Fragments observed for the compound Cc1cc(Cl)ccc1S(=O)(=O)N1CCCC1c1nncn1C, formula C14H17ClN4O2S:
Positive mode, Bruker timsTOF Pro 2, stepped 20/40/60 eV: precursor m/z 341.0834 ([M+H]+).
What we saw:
125.016:1.00 258.036:0.75 341.084:0.56 188.978:0.28 89.039:0.10 84.056:0.08 99.000:0.05 153.022:0.05 272.026:0.03
